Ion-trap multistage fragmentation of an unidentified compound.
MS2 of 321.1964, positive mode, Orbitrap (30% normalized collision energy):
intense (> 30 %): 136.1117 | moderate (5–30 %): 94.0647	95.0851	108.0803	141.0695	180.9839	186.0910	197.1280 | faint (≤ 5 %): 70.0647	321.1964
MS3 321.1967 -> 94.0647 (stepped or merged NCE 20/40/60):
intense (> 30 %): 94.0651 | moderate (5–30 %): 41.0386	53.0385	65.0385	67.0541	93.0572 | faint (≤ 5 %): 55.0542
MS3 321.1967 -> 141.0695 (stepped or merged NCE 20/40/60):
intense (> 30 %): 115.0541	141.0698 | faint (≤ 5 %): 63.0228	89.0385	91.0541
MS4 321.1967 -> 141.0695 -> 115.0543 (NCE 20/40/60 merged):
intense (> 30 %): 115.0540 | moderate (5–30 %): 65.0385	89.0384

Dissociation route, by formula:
C21H25N2O+ -(C10H16N2O)-> C11H9+ -(C2H2)-> C9H7+
adduct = [M+H]+
formula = C21H24N2O
smiles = N(NC(=O)Cc1cccc2ccccc12)=C(C)C1CC2CCC1C2
name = N'-(1-bicyclo[2.2.1]hept-2-ylethylidene)-2-(1-naphthyl)acetohydrazide
